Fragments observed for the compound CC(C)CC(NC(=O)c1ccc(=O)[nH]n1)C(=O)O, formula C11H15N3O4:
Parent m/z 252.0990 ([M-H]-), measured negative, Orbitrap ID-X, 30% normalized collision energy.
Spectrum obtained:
(165.103,100.0)
(125.035,77.6) [C5H5N2O2-]
(41.998,61.1) [CNO-]
(124.027,50.4) [C5H4N2O2-]
(151.038,20.6) [C6H5N3O2-]
(108.009,12.0) [C5H2NO2-]
(95.024,10.4) [C4H3N2O-]
(98.024,10.0) [C4H4NO2-]
(191.082,6.3) [C10H11N2O2-]
(208.108,5.2) [C10H14N3O2-]
(82.029,5.1)
(122.048,4.7)
(108.032,3.7)
(123.056,3.6)
(122.097,2.5)
(82.066,2.4) [C5H8N-]
